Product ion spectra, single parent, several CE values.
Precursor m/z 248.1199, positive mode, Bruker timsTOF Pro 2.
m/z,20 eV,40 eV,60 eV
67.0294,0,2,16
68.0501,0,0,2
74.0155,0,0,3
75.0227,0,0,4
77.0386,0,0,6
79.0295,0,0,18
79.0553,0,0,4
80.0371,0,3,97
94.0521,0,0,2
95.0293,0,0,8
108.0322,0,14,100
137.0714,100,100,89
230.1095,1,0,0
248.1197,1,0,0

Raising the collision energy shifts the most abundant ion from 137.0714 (C7H9N2O+) to 108.0322 (C5H4N2O+).
Adduct	[M+H]+
Fragments	137.0714 C7H9N2O+, 108.0322 C5H4N2O+, 80.0371 C4H4N2+, 79.0295 C4H3N2+, 67.0294 C3H3N2+
Formula	C13H14FN3O
Smiles	CCCc1cc(C(=O)Nc2ccc(F)cc2)[nH]n1
